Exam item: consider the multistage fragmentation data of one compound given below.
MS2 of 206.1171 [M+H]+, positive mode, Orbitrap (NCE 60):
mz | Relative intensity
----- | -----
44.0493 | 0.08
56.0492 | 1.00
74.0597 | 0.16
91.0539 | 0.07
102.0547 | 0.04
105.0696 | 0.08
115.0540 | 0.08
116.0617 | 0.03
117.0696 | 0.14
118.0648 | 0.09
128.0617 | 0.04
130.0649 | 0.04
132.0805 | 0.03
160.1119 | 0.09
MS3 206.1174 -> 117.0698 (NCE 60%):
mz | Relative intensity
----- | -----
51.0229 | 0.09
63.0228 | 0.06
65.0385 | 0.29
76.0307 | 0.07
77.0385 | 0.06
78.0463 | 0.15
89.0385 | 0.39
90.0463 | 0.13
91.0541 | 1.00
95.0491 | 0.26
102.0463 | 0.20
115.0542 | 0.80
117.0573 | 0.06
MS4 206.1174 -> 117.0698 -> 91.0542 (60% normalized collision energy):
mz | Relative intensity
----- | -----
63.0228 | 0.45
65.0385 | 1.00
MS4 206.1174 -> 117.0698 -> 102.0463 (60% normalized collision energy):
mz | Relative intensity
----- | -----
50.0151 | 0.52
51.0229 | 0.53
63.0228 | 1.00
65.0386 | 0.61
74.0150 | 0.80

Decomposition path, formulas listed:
C12H16NO2+ -(C3H7NO2)-> C9H9+ -(C2H2)-> C7H7+
C12H16NO2+ -(C3H7NO2)-> C9H9+ -(CH3)-> C8H6+
{"formula": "C12H15NO2", "smiles": "CC(C(=O)O)N1CCc2ccccc2C1"}
